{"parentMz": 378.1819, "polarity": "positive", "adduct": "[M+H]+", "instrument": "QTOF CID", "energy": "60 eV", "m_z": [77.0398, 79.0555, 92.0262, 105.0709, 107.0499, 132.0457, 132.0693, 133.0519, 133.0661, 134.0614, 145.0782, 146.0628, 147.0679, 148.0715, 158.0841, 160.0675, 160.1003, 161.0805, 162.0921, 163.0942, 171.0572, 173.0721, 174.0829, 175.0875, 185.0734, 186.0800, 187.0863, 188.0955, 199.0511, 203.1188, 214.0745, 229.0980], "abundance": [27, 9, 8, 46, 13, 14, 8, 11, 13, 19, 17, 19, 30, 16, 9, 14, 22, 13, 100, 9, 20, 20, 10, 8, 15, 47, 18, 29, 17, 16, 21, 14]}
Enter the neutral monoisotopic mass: 377.1739. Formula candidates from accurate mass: C22H23N3O3 (+1.8 ppm), C12H21F2N9O3 (+2.9 ppm), C15H20FN9O2 (+5.9 ppm), C17H29F2N3S2 (-6.6 ppm); 73 CHNOPSFCl formulas within 10 ppm. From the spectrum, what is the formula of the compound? C22H23N3O3. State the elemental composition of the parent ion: C22H24N3O3+. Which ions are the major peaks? 186.0800 C11H10N2O+; 162.0921 C10H12NO+; 105.0709 C8H9+. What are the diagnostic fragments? 77.0398 = phenyl. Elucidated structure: c1cccc2c1OCCC2NC(=O)c1cnn(-c2ccc(OC)cc2)c1CC.
